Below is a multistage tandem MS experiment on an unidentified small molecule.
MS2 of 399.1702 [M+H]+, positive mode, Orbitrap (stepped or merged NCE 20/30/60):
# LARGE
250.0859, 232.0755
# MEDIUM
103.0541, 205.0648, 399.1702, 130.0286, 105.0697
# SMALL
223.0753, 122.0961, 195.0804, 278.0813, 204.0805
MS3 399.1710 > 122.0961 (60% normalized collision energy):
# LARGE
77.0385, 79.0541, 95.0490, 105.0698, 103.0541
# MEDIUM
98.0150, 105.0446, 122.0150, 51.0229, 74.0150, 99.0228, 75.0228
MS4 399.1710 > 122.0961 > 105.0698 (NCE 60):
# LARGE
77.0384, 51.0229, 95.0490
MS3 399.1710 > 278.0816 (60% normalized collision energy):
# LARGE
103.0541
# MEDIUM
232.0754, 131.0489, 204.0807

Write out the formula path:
C25H23N2O3+ -(C17H11NO3)-> C8H12N+ -(H3N)-> C8H9+
C25H23N2O3+ -(C8H11N)-> C17H12NO3+
1. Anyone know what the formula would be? C25H22N2O3
2. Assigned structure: O=C(NCCc1ccccc1)C(Cc1ccccc1)N1C(=O)c2ccccc2C1=O
